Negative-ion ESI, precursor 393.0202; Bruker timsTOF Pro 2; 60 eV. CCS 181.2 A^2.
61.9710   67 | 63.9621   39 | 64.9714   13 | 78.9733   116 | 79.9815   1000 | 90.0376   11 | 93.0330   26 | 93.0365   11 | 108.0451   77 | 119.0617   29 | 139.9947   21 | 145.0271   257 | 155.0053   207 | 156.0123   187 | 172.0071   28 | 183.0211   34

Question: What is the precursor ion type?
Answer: [M-H]-
Question: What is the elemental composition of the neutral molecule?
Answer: C14H13F3N2O4S2
Question: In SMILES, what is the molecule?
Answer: NS(=O)(=O)c1cccc(S(=O)(=O)NCc2ccc(C(F)(F)F)cc2)c1
